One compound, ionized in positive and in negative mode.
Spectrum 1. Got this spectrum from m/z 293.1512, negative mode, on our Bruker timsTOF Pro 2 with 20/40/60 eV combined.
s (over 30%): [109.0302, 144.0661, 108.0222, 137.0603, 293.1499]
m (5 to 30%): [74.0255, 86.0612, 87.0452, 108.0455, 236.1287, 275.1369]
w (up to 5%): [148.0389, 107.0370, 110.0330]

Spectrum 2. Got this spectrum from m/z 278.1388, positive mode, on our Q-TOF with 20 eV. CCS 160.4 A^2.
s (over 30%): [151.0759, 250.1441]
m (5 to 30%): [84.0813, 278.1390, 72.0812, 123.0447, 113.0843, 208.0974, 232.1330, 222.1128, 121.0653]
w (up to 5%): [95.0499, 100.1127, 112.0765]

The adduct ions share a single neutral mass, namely 294.1585 from 293.1512 as [M-H]-; 294.1581 from 278.1388 as [M+H-NH3]+.
formula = C15H22N2O4
fragments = from the [M+H-NH3]+ precursor, 250.1441 C14H20NO3+; 151.0759 C9H11O2+; 123.0447 C7H7O2+; 84.0813 C5H10N+; 72.0812 C4H10N+
name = 3-[2-(2-ethoxyphenoxy)acetamido]-2,2-dimethylpropanamide
smiles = CCOc1ccccc1OCC(=O)NCC(C)(C)C(N)=O
